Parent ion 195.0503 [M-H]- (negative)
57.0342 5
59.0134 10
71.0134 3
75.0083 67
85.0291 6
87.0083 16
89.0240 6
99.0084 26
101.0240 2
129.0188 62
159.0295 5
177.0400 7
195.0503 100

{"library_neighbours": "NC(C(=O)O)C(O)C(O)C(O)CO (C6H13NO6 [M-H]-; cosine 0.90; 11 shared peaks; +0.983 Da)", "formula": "C6H12O7", "fragments": "177.0400 C6H9O6-, 129.0188 C5H5O4-, 99.0084 C4H3O3-, 89.0240 C3H5O3-, 87.0083 C3H3O3-, 85.0291 C4H5O2-, 75.0083 C2H3O3-, 59.0134 C2H3O2-", "diagnostic_ions": "59.0134 = acetate or sugar cross-ring ion", "class": "Organooxygen compounds / Carbohydrates and carbohydrate conjugates", "smiles": "O=C(O)C(O)C(O)C(O)C(O)CO", "name": "gluconic acid", "instrument": "Orbitrap ID-X", "collision_energy": "NCE 20"}
